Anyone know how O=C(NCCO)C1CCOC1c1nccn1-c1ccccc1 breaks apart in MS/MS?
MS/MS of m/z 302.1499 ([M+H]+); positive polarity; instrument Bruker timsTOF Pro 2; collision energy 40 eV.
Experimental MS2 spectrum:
145.076: 31, 169.077: 16, 171.055: 19, 173.072: 60, 182.084: 21, 183.091: 26, 184.100: 59, 185.108: 81, 195.093: 23, 197.108: 87, 215.118: 100, 241.098: 33
